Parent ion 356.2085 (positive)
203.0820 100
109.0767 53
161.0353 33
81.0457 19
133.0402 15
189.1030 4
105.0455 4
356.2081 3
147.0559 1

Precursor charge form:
[M+H]+
Molecule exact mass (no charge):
355.2008
Formulas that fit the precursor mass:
C19H25N5O2 (+1.1 ppm), C15H30FNO7 (+1.7 ppm), C14H31FN3O4P (-6.8 ppm), C17H24F3N5 (+8.0 ppm); 33 CHNOPSFCl formulas within 10 ppm
Formula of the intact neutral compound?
C19H25N5O2
Label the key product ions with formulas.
203.0820 C11H11N2O2+; 161.0353 C8H5N2O2+; 109.0767 C6H9N2+
Count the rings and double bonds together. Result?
10
Proposed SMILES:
CCN(Cc1cnn(CC)c1)C(=O)c1ccc2[nH]c(=O)n(C(C)C)c2c1
MS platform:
Bruker timsTOF Pro 2
Collision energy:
stepped 20/40/60 eV
CCS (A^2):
192.7
